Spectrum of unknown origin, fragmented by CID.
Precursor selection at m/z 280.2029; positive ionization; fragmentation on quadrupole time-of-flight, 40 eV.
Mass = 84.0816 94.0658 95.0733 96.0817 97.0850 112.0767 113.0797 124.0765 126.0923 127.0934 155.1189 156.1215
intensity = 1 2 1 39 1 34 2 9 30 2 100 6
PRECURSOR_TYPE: [M+H]+
Which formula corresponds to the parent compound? C15H25N3O2
Substructures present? amide, tertiary amine, piperidine
Please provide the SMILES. C=CCN(CC=C)C(=O)CN1CCC(C(=O)NC)CC1
